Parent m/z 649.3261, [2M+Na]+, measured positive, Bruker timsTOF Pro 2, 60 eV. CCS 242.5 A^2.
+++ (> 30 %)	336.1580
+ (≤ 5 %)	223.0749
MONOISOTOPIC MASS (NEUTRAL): 313.1678. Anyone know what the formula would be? C19H23NO3. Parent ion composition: C38H46N2NaO6+. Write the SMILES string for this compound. COC1CC(CO)N(C(=O)CCc2ccc3ccccc3c2)C1.
